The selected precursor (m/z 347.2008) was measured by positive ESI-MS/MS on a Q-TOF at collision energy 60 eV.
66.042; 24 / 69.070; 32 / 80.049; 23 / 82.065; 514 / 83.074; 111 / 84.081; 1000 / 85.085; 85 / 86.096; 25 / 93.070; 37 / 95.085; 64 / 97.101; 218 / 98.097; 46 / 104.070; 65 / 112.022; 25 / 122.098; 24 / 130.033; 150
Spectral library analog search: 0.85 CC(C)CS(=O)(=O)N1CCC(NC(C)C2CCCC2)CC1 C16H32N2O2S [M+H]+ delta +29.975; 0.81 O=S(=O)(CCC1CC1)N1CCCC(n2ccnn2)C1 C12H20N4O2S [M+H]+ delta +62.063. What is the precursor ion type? [M+H]+. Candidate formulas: C19H29F3S (-2.0 ppm), C16H30N2O4S (+2.6 ppm), C13H26N6O5 (-8.5 ppm); 37 CHNOPSFCl formulas within 10 ppm. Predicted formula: C16H30N2O4S. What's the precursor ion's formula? C16H31N2O4S+. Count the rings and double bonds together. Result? 3. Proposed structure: C(=O)(O)CN(CC)C1CCN(S(=O)(=O)CC2CCCCC2)CC1. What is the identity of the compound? 2-[(1-cyclohexylmethanesulfonylpiperidin-4-yl)(ethyl)amino]acetic acid.
